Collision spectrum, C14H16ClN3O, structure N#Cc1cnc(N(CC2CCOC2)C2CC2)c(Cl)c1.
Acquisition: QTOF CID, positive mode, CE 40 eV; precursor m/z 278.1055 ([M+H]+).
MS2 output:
|| Ion m/z || intensity || Annotation ||
|| 83.0491 || 13 || C5H7O+ ||
|| 103.0291 || 6 || C6H3N2+ ||
|| 136.9900 || 14 || C6H2ClN2+ ||
|| 139.0059 || 6 || C6H4ClN2+ ||
|| 164.0005 || 5 || C7H3ClN3+ ||
|| 166.0174 || 100 || C7H5ClN3+ ||
|| 170.0717 || 6 || C10H8N3+ ||
|| 178.0169 || 66 || C8H5ClN3+ ||
|| 180.0323 || 8 || C8H7ClN3+ ||
|| 192.0329 || 38 || C9H7ClN3+ ||
|| 206.0488 || 21 || C10H9ClN3+ ||
Ion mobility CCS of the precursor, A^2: 160.3
